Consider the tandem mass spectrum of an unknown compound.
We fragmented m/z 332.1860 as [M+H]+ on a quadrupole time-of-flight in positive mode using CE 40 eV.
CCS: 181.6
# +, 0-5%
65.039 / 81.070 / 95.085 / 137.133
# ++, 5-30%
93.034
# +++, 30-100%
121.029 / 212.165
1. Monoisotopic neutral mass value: 331.1784
2. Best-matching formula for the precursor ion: C19H26NO4+
3. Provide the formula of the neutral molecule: C19H25NO4
4. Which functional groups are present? ester; amide; phenol; benzene ring; pyrrolidine
5. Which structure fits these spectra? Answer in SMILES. CC1(C)CC2CC(C)(CN2C(=O)COC(=O)c2ccc(O)cc2)C1
6. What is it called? 2-oxo-2-{1,3,3-trimethyl-6-azabicyclo[3.2.1]octan-6-yl}ethyl 4-hydroxybenzoate
